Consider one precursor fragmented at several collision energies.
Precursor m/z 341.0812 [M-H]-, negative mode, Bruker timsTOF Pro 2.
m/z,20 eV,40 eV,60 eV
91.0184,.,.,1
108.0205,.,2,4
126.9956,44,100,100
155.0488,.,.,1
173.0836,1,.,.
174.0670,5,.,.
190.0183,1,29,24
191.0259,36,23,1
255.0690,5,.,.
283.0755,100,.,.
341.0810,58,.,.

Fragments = 126.9956 C6H4ClO-
Formula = C17H15ClN4O2
Smiles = O=C(COc1ccc(Cl)cc1)Nc1ccn(Cc2ccncc2)n1
Name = 2-(4-chlorophenoxy)-N-{1-[(pyridin-4-yl)methyl]-1H-pyrazol-3-yl}acetamide
